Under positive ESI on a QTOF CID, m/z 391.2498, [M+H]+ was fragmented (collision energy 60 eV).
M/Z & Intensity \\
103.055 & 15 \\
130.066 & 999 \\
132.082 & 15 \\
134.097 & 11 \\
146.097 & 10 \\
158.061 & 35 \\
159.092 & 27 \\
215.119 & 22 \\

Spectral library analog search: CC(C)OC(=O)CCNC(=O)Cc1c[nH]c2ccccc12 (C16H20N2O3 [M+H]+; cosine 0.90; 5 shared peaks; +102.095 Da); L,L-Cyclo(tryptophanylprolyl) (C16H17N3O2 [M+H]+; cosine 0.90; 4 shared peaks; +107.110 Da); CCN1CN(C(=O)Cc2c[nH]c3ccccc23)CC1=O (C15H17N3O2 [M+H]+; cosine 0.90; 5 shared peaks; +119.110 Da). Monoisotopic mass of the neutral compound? 390.2420. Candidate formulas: C21H39FOS2 (-0.3 ppm), C24H30N4O (+1.4 ppm), C21H31FN4O2 (-1.5 ppm), C23H35ClN2O (-3.2 ppm), C20H38O5S (-3.8 ppm); 38 CHNOPSFCl formulas within 10 ppm. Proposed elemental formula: C24H30N4O. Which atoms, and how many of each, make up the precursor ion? C24H31N4O+. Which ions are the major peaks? 158.061 C10H8NO+; 130.066 C9H8N+. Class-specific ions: 130.066 = indolylmethyl (quinolinium). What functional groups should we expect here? amide; tertiary amine; aniline nitrogen; benzene ring; indole; piperazine. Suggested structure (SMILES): Cc1cccc(N2CCN(CCCNC(=O)Cc3c[nH]c4ccccc34)CC2)c1.
